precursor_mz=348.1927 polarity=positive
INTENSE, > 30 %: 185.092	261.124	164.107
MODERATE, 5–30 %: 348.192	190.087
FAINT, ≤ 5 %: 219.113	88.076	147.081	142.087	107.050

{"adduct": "[M+H]+", "candidate_formulas": "C11H22F5N7 (-0.8 ppm), C18H25N3O4 (+2.6 ppm), C12H27F2N3O6 (-3.9 ppm), C15H29ClF3NO2 (+4.4 ppm), C15H26F5NO2 (-8.5 ppm); 35 CHNOPSFCl formulas within 10 ppm", "formula": "C18H25N3O4", "smiles": "CC1CN(C(=O)NCCC(=O)N2CCOCC2)Cc2ccccc2O1", "instrument": "Bruker timsTOF Pro 2", "collision_energy": "20 eV", "ccs": "183.0"}
